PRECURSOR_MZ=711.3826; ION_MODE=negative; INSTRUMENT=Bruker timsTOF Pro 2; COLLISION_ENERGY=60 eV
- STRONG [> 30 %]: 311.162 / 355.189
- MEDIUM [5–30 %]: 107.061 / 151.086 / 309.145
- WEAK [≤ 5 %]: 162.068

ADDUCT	[2M-H]-
NEUTRAL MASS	356.1961
PRECURSOR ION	C36H47N12O4-
FRAGMENTS	355.189 C18H23N6O2-, 311.162 C16H19N6O-, 309.145 C16H17N6O-, 151.086 C8H11N2O-, 107.061 C6H7N2-
FORMULA	C18H24N6O2
RDBE	10
GROUPS	amide; pyrazole
SMILES	C1(c2nnc(CNC(=O)c3n[nH]c4c3CC(C)OC4C)n2C2CC2)CC1
